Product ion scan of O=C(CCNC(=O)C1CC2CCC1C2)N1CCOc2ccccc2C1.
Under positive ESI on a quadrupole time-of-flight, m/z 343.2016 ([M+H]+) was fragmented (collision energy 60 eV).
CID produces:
           #          m/e    abundance
======================================
           1     204.1020           28
           2     174.0912           21
           3     150.0918           40
           4     133.0653           67
           5     123.0811           69
           6     107.0496           22
           7     105.0700           58
           8      98.0602           48
           9      95.0857         1000
          10      93.0699           48
          11      86.0600           62
          12      67.0543           92
Collision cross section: 184.4
